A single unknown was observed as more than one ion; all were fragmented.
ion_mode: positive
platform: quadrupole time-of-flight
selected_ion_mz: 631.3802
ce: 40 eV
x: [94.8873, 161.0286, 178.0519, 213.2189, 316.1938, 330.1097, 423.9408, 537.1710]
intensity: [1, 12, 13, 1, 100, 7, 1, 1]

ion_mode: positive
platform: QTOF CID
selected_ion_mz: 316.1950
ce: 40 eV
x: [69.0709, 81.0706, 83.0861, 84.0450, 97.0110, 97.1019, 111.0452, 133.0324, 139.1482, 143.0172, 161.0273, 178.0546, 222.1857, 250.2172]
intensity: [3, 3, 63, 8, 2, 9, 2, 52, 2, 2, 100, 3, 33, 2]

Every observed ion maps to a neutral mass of 315.1865 from 631.3802 as [2M+H]+, 315.1877 from 316.1950 as [M+H]+.
Question: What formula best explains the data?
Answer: C16H29NO3S
Question: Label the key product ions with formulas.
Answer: from the [M+H]+ precursor, 222.1857 C14H24NO+; 161.0273 C6H9O3S+; 133.0324 C5H9O2S+; 97.1019 C7H13+; 83.0861 C6H11+
Question: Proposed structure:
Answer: CC1(C)CC(NC(=O)CC2CCS(=O)(=O)C2)CC(C)(C)C1
